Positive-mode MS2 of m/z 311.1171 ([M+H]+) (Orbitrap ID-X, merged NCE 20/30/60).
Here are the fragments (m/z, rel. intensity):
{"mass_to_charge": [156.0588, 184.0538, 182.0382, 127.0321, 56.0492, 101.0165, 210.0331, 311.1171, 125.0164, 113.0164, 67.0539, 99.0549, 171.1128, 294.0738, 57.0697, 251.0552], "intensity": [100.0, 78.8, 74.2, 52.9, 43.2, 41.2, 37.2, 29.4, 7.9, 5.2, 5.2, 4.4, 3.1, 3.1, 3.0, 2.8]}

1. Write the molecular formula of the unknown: C13H18N4O3S
2. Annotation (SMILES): O=C(NC1CCOCC1)N1CCN(c2nccs2)C(=O)C1
